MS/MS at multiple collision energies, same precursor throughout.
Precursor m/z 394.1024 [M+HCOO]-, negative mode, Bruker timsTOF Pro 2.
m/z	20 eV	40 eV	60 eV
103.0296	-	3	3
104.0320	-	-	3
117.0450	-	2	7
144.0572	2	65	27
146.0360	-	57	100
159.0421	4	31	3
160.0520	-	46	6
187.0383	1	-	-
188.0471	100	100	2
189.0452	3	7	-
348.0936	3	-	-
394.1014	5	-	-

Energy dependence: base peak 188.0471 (C9H6N3O2-) at low CE -> 146.0360 (C7H4N3O-) at high CE.
1. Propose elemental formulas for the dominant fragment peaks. 188.0471 C9H6N3O2-, 160.0520 C8H6N3O-, 159.0421 C8H6F3-, 146.0360 C7H4N3O-, 144.0572 C8H6N3-
2. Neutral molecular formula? C17H14F3N3O2
3. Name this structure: 3-{2-hydroxy-3-[4-(trifluoromethyl)phenyl]propyl}-3H,4H-pyrido[3,4-d]pyrimidin-4-one
4. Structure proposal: O=c1c2ccncc2ncn1CC(O)Cc1ccc(C(F)(F)F)cc1
